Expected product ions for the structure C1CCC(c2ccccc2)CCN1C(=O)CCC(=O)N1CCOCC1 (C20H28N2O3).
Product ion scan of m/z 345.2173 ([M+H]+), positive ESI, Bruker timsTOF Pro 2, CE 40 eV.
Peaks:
258.1494 100 C16H20NO2+
170.0821 36 C8H12NO3+
117.0705 18 C9H9+
230.1549 15 C15H20NO+
91.0543 10 C7H7+
142.0868 9 C7H12NO2+
105.0703 8 C8H9+
174.1285 5 C12H16N+
131.0861 4 C10H11+
100.0395 3 C4H6NO2+
114.0553 2 C5H8NO2+
159.1173 2 C12H15+
